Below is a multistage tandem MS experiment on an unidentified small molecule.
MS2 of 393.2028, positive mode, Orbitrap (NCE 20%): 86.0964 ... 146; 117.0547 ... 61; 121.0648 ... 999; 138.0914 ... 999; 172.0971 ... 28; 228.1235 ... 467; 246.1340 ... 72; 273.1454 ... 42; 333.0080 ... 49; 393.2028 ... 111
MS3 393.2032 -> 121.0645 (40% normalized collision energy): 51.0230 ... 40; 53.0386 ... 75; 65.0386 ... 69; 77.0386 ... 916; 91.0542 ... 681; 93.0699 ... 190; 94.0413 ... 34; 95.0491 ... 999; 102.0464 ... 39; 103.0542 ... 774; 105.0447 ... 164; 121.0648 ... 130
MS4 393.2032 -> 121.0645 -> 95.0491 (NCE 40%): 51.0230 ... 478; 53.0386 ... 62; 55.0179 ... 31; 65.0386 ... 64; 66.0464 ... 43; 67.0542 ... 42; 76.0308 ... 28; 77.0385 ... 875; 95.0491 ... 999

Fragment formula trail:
C20H29N2O6+ -(C12H20N2O5)-> C8H9O+ -(C2H2)-> C6H7O+
Question: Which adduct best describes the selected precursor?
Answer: [M+H]+
Question: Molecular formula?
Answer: C20H28N2O6
Question: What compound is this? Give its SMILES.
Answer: c1(O)ccc(CCNC(=O)C(CC(C)C)NC(=O)C2OC2C(=O)OCC)cc1
Question: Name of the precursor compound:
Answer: JPM-OEt
